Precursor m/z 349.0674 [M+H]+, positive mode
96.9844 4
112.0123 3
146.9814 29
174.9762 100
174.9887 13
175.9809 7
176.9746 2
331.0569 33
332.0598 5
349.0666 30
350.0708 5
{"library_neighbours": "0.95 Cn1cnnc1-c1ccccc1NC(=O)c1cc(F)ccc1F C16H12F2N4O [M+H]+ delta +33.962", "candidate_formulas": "C16H16N2O3S2 (-0.3 ppm), C16H11ClF2N4O (+3.4 ppm), C10H14FN6O3PS (+9.0 ppm), C11H14FN4O6P (-9.7 ppm); 126 CHNOPSFCl formulas within 10 ppm", "formula": "C16H11ClF2N4O", "fragments": "331.0569 C16H10ClF2N4+; 174.9762 C7H2ClF2O+; 146.9814 C6H2ClF2+", "smiles": "Fc1cc(Cl)c(C(=O)Nc2ccccc2-c2nc(C)n[nH]2)cc1F", "name": "2-chloro-4,5-difluoro-N-[2-(3-methyl-1H-1,2,4-triazol-5-yl)phenyl]benzamide", "instrument": "Bruker timsTOF Pro 2", "collision_energy": "stepped 20/40/60 eV"}
